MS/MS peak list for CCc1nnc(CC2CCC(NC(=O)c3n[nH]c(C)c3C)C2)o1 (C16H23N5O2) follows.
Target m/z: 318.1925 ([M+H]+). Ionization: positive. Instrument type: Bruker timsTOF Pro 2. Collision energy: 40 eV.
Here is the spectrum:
major, >30%:
123.0560, 179.1190
moderate, 5-30%:
113.0716, 196.1455
